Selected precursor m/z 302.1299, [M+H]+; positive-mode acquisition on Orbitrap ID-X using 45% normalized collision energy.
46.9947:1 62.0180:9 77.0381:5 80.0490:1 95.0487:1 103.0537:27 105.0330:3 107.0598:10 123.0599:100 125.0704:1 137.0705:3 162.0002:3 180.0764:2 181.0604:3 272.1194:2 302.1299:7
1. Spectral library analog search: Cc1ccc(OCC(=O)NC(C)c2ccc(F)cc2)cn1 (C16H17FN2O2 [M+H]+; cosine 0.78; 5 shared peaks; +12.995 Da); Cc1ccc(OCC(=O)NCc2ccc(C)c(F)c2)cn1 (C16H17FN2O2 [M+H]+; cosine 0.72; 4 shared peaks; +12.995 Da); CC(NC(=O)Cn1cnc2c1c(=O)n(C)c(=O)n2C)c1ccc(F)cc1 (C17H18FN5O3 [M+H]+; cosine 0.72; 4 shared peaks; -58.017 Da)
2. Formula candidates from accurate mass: C16H16FN3O2 (-0.1 ppm), C17H20NO2P (-1.8 ppm), C13H20ClF4N (+1.9 ppm), C12H25Cl2NO3 (+4.9 ppm); 17 CHNOPSFCl formulas within 5 ppm
3. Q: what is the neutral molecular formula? C16H16FN3O2
4. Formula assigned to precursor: C16H17FN3O2+
5. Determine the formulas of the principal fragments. 123.0599 C8H8F+; 107.0598 C6H7N2+; 103.0537 C8H7+
6. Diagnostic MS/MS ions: 77.0381 = phenyl
7. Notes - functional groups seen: amide, benzene ring, aryl fluoride
8. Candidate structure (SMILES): O=C(NCCc1ccc(F)cc1)c1cc2c(nn1)CCOC2
